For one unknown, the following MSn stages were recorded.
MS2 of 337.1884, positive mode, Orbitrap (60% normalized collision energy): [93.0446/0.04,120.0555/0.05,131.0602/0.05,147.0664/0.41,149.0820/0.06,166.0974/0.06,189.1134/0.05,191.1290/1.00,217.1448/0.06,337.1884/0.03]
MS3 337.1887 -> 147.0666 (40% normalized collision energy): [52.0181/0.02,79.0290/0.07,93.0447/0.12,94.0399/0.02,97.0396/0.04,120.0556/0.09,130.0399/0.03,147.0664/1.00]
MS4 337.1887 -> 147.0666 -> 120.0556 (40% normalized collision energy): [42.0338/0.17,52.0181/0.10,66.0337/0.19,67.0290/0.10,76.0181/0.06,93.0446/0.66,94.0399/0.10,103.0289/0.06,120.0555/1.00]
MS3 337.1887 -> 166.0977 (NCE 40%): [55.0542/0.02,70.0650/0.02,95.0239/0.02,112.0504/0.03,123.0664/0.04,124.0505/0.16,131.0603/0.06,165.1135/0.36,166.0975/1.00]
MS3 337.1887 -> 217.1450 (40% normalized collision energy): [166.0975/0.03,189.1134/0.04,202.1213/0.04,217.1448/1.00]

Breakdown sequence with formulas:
C17H21N8+ -(C10H14N4)-> C7H7N4+ -(CHN)-> C6H6N3+
C17H21N8+ -(C5H4N4)-> C12H17N4+
adduct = [M+H]+
formula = C17H20N8
smiles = N#Cc1nccnc1N1CCN(c2nccc(N3CCCC3)n2)CC1
